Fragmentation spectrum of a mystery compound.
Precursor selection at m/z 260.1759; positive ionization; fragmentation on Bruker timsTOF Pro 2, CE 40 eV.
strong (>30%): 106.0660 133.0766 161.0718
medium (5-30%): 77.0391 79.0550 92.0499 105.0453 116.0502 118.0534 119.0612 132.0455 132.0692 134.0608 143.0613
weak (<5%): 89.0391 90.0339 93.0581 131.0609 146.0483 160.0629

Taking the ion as [M+H]+, the neutral mass is 260.1759 - 1.0073 = 259.1686 Da.
A 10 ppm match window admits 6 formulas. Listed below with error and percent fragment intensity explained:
C15H21N3O +0.6 ppm, 99%
C12H22FN3O2 -3.8 ppm, 5%
C8H18FN9 +6.6 ppm, 31%
C8H18FN9 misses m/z 161.0718; C15H21N3O gets it as C9H9N2O+.
On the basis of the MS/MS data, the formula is C15H21N3O (+0.6 ppm; 7 rings and double bonds).
Peak-by-peak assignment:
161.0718 C9H9N2O+, loss of C6H13N
143.0613 C9H7N2+, loss of C6H15NO
133.0766 C8H9N2+, loss of C7H13NO
132.0692 C8H8N2+, loss of C7H14NO
132.0455 C8H6NO+, loss of C7H16N2
119.0612 C7H7N2+, loss of C8H15NO
118.0534 C7H6N2+, loss of C8H16NO
79.0550 C6H7+, loss of C9H15N3O
77.0391 C6H5+, loss of C9H17N3O
Cleavage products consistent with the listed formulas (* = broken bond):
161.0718 *Cc1c[nH]nc1-c1ccc(C)o1
Structure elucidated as Cc1ccc(-c2n[nH]cc2CNCC2(C)CCC2)o1; its formula is C15H21N3O.
